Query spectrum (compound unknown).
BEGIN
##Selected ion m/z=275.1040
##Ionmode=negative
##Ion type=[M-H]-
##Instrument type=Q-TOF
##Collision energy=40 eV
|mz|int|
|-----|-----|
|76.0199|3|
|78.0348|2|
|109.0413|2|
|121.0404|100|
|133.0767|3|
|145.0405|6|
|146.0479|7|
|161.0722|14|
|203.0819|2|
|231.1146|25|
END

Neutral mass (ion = [M-H]-): 275.1040 + 1.0073 = 276.1113 Da.
Candidate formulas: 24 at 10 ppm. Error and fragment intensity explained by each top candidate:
C14H16N2O4 +1.0 ppm, 100%
C11H17FN2O5 -3.2 ppm, 86%
C8H17N6O3P +4.7 ppm, 96%
C12H13FN6O -8.0 ppm, 85%
C12H15F3N2O2 +9.8 ppm, 96%
With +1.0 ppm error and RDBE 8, C14H16N2O4 fits the fragments better than the alternatives.
What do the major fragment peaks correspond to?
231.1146 C13H15N2O2-, loss of carbon dioxide (CO2)
161.0722 C9H9N2O-, loss of C5H6O3
145.0405 C8H5N2O-, loss of C6H10O3
121.0404 C6H5N2O-, loss of C8H10O3
Observed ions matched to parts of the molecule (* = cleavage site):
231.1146 *c1ccc(C(=O)NC2COC3(CCC3)C2)nc1
121.0404 *NC(=O)c1ccc(*)cn1
This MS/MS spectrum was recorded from O=C(O)c1ccc(C(=O)NC2COC3(CCC3)C2)nc1, which has the formula C14H16N2O4.
